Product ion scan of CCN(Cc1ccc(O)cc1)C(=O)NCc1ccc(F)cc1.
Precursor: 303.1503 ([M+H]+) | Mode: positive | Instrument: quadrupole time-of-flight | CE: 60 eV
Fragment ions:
strong, >30%: 107.0494 109.0450 77.0386. medium, 5-30%: 79.0543 83.0294.
